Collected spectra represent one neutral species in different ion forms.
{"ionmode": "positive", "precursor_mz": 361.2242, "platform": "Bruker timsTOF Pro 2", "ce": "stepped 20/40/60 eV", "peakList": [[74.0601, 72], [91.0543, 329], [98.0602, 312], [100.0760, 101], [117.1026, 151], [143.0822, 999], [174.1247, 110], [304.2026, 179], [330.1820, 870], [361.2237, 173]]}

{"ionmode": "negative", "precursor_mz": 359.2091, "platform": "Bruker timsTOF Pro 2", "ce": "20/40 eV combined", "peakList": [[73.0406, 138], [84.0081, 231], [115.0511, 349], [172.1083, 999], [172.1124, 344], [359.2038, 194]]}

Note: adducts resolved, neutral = 360.2169 from 361.2242 as [M+H]+; 360.2164 from 359.2091 as [M-H]-.
Based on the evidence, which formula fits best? C19H28N4O3
Fragment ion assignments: from the [M+H]+ precursor, 330.1820 C18H24N3O3+; 304.2026 C17H26N3O2+; 143.0822 C6H11N2O2+; 98.0602 C5H8NO+; 91.0543 C7H7+
Write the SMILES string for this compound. CNC(=O)NCC1CN(C(=O)NCC2(c3ccccc3)CCC2)CCO1
